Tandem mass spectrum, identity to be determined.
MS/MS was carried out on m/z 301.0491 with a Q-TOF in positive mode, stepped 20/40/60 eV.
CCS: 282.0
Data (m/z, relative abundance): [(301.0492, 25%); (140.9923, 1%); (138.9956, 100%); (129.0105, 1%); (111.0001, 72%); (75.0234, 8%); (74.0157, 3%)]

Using [M+H]+, the arithmetic 301.0491 - 1.0073 gives 300.0418 Da for M.
formula_candidates=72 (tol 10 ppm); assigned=C14H9ClN4O2; error=+1.4 ppm; rdbe=12
Fragment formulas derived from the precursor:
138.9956 C7H4ClO+, loss of C7H6N4O
111.0001 C6H4Cl+, loss of C8H6N4O2
75.0234 C6H3+, loss of C8H7ClN4O2
The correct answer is 4-(1H-1,2,3,4-tetrazol-1-yl)phenyl 3-chlorobenzoate, C14H9ClN4O2, SMILES O=C(Oc1ccc(-n2cnnn2)cc1)c1cccc(Cl)c1.
